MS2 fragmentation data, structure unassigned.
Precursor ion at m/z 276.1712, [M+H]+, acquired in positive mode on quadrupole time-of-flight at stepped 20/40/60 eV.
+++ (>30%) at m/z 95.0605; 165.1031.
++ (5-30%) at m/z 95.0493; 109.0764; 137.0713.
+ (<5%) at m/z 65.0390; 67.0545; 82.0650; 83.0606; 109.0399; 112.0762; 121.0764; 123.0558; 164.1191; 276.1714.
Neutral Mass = 275.1634
Formula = C15H21N3O2
Groups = amide; pyrazole
Name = N-[(2R,3S)-2-(1-methyl-1H-pyrazol-4-yl)oxan-3-yl]cyclopent-1-ene-1-carboxamide
Smiles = Cn1cc(C2OCCCC2NC(=O)C2=CCCC2)cn1
